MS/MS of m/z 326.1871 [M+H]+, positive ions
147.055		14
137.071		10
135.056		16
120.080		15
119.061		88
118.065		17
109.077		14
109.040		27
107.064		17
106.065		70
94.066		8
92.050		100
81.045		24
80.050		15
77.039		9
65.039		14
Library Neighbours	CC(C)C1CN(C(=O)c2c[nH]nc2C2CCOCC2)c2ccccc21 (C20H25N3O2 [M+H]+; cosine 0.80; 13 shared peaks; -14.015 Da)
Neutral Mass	325.1790
Candidate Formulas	C10H25FN7O2P (+2.1 ppm), C19H23N3O2 (+2.4 ppm), C13H28ClN3O4 (+9.2 ppm); 28 CHNOPSFCl formulas within 10 ppm
Formula	C19H23N3O2
Smiles	CC(C)C1CN(C(=O)c2c[nH]nc2C2CCOC2)c2ccccc21
Instrument	Bruker timsTOF Pro 2
Collision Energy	60 eV
Ccs	177.7
